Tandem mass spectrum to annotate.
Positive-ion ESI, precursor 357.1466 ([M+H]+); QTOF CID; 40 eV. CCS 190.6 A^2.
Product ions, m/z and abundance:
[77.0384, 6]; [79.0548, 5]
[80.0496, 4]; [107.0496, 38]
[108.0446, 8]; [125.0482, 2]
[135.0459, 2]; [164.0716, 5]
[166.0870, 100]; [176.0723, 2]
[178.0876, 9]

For [M+H]+ the neutral molecule weighs 357.1466 - 1.0073 = 356.1393.
Within 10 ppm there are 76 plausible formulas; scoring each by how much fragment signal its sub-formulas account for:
C17H17FN6O2 -1.1 ppm, 100%
C18H21N4O2P -2.5 ppm, 100%
C16H21FN2O6 +2.7 ppm, 100%
C19H21ClN4O -3.0 ppm, 100%
C19H20N2O5 +5.9 ppm, 100%
Tied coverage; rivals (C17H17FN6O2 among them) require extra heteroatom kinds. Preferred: C19H20N2O5, +5.9 ppm, RDBE 11.
Fragment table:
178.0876 C10H12NO2+, loss of C9H9NO3
166.0870 C9H12NO2+, loss of C10H9NO3
164.0716 C9H10NO2+, loss of C10H11NO3
108.0446 C6H6NO+, loss of C13H15NO4
107.0496 C7H7O+, loss of C12H14N2O4
79.0548 C6H7+, loss of C13H14N2O5
77.0384 C6H5+, loss of C13H16N2O5; phenyl
Fragmentation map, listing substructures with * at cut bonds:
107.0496 *COc1ccccc1
79.0548 *c1ccccc1
77.0384 *c1ccccc1
The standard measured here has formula C19H20N2O5 and structure O=C(COc1ccccc1)NCC(=O)Nc1ccc2c(c1)OCCCO2.
